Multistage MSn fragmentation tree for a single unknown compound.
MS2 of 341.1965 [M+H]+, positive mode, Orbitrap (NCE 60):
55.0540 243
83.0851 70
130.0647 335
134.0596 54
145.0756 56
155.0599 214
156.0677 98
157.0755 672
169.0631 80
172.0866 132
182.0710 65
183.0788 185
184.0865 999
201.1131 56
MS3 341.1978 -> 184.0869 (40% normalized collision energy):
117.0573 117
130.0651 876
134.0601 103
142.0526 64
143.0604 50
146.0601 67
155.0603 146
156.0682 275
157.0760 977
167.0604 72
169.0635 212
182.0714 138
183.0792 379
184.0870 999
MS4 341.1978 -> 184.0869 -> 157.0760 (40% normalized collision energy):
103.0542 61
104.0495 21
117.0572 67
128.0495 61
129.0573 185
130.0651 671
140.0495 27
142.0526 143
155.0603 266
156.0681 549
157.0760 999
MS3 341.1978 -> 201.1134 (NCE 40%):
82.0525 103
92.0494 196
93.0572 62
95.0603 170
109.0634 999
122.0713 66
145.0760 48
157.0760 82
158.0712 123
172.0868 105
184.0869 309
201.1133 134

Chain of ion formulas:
C19H25N4O2+ -(C8H15NO2)-> C11H10N3+ -(CHN)-> C10H9N2+
C19H25N4O2+ -(C8H12O2)-> C11H13N4+
{"formula": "C19H24N4O2", "smiles": "O=C(COC1CCCCC1)N1CCc2[nH]cnc2C1c1cccnc1"}
